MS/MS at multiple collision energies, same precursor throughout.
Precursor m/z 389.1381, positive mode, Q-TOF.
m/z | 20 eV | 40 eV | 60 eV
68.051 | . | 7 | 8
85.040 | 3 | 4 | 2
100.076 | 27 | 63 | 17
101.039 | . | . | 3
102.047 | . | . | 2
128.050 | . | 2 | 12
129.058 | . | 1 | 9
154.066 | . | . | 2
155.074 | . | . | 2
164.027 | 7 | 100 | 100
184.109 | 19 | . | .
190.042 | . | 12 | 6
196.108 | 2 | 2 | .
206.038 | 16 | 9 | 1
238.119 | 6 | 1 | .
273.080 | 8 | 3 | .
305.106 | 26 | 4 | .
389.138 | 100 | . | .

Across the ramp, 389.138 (C19H22ClN4O3+) is the base peak at the low end and 164.027 (C9H7ClN+) at the high end.
Adduct: [M+H]+
Fragments: 305.106 C16H18ClN2O2+, 206.038 C11H9ClNO+, 190.042 C11H9ClN+, 184.109 C8H14N3O2+, 164.027 C9H7ClN+, 128.050 C9H6N+, 100.076 C5H10NO+
Formula: C19H21ClN4O3
Smiles: COC1CC(c2nnc(C)o2)N(C(=O)CCn2ccc3cc(Cl)ccc32)C1
